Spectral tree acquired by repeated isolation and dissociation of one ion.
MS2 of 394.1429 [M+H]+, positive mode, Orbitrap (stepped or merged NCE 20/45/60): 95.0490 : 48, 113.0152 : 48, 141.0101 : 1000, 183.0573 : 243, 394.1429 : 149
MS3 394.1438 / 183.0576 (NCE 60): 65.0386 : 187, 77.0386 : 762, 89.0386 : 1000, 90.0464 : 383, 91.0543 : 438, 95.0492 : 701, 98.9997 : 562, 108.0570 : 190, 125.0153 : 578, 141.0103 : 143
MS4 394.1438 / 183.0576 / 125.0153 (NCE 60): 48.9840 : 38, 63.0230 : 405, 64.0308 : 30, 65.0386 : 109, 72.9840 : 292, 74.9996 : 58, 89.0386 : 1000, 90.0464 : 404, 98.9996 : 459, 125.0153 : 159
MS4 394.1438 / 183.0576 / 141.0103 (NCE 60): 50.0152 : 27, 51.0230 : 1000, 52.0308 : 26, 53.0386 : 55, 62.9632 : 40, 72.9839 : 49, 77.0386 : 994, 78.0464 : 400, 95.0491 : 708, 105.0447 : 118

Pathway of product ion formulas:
C21H21ClN5O+, minus C11H9N5 gives C10H12ClO+, minus C3H6O gives C7H6Cl+
C21H21ClN5O+, minus C11H9N5 gives C10H12ClO+, minus C3H6 gives C7H6ClO+
From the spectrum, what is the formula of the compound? C21H20ClN5O. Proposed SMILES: CC(C)Oc1cc(Cl)ccc1CNc1cc(-c2ccccc2)nc2ncnn12.
